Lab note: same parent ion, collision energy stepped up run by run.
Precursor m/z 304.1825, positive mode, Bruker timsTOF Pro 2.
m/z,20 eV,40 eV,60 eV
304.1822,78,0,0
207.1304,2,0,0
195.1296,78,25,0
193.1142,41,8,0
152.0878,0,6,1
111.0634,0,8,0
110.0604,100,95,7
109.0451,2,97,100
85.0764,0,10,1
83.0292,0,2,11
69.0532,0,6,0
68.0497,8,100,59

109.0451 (C7H6F+) becomes the base peak at high energy, while 110.0604 (C6H8NO+) holds that role at low energy.
Question: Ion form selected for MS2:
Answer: [M+H]+
Question: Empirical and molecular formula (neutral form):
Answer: C17H22FN3O
Question: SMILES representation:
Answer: c1(C)noc(C)c1CN1CCN(Cc2ccccc2F)CC1
